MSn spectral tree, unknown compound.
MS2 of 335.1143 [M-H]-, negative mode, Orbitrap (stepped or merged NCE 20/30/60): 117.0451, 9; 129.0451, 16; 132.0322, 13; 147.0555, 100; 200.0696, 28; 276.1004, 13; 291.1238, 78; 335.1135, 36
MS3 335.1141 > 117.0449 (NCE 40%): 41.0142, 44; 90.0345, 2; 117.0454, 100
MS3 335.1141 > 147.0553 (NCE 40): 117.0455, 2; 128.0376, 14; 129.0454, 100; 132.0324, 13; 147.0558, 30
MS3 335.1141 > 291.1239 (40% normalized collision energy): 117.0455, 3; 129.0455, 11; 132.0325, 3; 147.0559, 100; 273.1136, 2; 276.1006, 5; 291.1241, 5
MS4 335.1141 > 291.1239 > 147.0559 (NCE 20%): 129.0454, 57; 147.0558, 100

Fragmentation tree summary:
C18H15N4O3- -(CO2)-> C17H15N4O-
Give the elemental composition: C18H16N4O3. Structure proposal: COc1ccc(Nc2nccc(Nc3cccc(C(=O)O)c3)n2)cc1.
